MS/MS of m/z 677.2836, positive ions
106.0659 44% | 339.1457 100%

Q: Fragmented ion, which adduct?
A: [2M+H]+
Q: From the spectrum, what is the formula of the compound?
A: C18H18N4O3
Q: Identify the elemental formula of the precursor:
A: C36H37N8O6+
Q: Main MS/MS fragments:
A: 339.1457 C18H19N4O3+; 106.0659 C7H8N+
Q: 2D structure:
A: CCn1c(=O)[nH]c2cc(C(=O)NCCc3ccncc3)ccc2c1=O
Q: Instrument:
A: Bruker timsTOF Pro 2
Q: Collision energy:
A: stepped 20/40/60 eV
Q: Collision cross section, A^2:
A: 263.2
